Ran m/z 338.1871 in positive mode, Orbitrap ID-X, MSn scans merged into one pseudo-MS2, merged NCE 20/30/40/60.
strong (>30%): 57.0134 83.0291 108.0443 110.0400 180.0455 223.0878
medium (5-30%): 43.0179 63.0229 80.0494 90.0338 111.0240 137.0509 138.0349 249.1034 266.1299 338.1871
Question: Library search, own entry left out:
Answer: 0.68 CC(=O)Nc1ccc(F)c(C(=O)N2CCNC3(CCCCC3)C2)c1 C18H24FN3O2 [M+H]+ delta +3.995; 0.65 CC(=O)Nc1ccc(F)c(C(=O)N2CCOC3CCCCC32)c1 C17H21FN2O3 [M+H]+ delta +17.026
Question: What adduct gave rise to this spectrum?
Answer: [M+H]+
Question: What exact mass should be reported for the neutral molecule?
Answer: 337.1802
Question: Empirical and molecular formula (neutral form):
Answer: C17H24FN3O3
Question: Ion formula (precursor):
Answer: C17H25FN3O3+
Question: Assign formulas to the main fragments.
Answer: 223.0878 C11H12FN2O2+, 180.0455 C9H7FNO2+, 138.0349 C7H5FNO+, 110.0400 C6H5FN+, 108.0443 C6H6NO+, 90.0338 C6H4N+, 80.0494 C5H6N+, 43.0179 C2H3O+
Question: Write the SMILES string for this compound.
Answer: CCC(CO)N1CCN(C(=O)c2cc(NC(C)=O)ccc2F)CC1
